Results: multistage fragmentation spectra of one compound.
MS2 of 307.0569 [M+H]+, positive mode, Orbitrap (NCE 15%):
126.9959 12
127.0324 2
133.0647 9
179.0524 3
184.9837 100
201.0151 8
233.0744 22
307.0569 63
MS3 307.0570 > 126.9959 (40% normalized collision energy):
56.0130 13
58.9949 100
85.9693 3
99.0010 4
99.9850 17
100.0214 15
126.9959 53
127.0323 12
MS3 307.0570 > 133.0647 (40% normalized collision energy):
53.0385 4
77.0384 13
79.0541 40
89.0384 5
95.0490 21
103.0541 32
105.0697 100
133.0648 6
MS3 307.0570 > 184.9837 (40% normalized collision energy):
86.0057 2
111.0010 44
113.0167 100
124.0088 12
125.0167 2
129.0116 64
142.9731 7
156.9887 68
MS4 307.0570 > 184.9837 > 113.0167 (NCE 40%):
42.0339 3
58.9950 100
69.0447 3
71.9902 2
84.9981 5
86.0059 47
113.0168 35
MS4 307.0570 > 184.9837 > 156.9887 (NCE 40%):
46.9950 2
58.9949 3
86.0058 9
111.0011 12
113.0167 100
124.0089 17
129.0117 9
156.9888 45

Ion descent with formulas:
C14H15N2O2S2+ -(C10H12OS)-> C4H3N2OS+
C14H15N2O2S2+ -(C5H6N2OS2)-> C9H9O+
C14H15N2O2S2+ -(C8H10O)-> C6H5N2OS2+ -(C2OS)-> C4H5N2S+
C14H15N2O2S2+ -(C8H10O)-> C6H5N2OS2+ -(CO)-> C5H5N2S2+
Question: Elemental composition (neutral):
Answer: C14H14N2O2S2
Question: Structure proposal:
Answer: CCOc1ccccc1C1SCC(=O)N1c1nccs1
